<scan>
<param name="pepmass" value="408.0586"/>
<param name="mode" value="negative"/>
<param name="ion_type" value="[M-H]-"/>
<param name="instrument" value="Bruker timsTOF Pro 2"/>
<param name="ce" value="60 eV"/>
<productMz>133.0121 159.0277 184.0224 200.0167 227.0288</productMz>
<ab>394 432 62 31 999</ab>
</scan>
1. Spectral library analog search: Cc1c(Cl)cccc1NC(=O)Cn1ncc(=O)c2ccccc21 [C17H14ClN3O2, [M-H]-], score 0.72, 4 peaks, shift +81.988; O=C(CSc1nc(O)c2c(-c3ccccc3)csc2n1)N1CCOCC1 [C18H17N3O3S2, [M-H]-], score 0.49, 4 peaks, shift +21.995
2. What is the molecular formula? C21H16ClN3O2S
3. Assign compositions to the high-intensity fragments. 227.0288 C12H7N2OS-
4. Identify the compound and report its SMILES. Clc1ccc(C)c(NC(=O)Cn2cnc3scc(-c4ccccc4)c3c2=O)c1
5. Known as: N-(5-chloro-2-methylphenyl)-2-{4-oxo-5-phenyl-3H,4H-thieno[2,3-d]pyrimidin-3-yl}acetamide
